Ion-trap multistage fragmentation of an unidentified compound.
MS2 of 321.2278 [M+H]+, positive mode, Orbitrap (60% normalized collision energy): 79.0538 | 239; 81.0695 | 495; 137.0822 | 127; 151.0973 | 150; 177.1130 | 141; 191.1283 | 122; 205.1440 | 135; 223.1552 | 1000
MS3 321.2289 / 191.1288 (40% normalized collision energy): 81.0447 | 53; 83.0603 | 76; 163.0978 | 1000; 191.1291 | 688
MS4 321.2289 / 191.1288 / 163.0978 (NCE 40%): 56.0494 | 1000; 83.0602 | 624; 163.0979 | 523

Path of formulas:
C17H29N4O2+, minus C7H14O2 gives C10H15N4+, minus C2H4 gives C8H11N4+
Molecular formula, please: C17H28N4O2. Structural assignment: CN(CC1(O)CCCC1)c1cc(N2CCCC(CO)C2)ncn1.
